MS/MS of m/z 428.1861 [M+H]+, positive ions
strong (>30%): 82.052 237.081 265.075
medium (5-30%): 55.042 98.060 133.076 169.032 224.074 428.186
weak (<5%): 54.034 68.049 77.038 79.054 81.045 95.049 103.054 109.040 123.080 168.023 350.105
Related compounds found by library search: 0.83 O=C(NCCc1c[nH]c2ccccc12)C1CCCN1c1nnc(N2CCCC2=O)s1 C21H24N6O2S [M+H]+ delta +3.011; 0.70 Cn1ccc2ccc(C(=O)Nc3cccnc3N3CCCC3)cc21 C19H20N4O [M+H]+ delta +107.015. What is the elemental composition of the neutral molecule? C20H25N7O2S. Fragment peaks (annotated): 265.075 C11H13N4O2S+; 237.081 C10H13N4OS+; 168.023 C6H6N3OS+; 133.076 C8H9N2+; 98.060 C5H8NO+; 82.052 C4H6N2+; 81.045 C4H5N2+; 55.042 C3H5N+. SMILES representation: O=C(C1CCCN1c1nnc(N2CCCC2=O)s1)N1CCN(c2ccccn2)CC1. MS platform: Orbitrap ID-X, MSn scans merged into one pseudo-MS2. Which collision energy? stepped or merged NCE 20/30/40/60.
